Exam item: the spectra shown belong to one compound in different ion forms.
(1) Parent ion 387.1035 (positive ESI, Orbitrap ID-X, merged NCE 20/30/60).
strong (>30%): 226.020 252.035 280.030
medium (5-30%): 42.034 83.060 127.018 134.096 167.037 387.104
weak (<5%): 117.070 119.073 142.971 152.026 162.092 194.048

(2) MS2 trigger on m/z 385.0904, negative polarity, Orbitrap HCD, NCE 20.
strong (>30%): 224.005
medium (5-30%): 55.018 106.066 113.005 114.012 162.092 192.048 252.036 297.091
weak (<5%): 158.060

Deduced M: 386.0962 from 387.1035 as [M+H]+, 386.0977 from 385.0904 as [M-H]-.
{"formula": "C19H19ClN4OS", "fragments": "from the [M-H]- precursor, 252.036 C11H11ClN3S-, 224.005 C9H7ClN3S-, 192.048 C10H10NOS-, 55.018 C3H3O-", "smiles": "n1nc(SC(C)C(=O)Nc2ccc(C)cc2)n(-c2cccc(Cl)c2)c1C"}
